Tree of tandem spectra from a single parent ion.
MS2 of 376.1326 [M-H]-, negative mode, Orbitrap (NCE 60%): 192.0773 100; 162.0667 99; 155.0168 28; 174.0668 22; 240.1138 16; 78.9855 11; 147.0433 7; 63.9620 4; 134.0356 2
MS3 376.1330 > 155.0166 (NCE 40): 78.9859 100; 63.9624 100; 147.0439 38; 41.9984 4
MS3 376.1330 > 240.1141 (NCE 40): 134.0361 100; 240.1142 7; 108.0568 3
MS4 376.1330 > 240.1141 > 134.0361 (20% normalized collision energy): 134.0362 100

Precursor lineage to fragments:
C18H22N3O4S- -(C11H15N3O2)-> C7H7O2S-
C18H22N3O4S- -(C4H8O3S)-> C14H14N3O- -(C8H10)-> C6H4N3O-
What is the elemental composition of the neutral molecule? C18H23N3O4S. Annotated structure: CCc1ccc(S(C)(=O)=O)cc1C(=O)Nc1cc(C2CCOCC2)[nH]n1.
